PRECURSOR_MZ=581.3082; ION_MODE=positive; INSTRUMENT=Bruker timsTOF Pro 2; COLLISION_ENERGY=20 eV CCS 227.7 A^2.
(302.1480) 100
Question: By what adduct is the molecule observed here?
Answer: [2M+Na]+
Question: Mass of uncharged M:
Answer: 279.1583
Question: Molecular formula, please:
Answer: C14H21N3O3
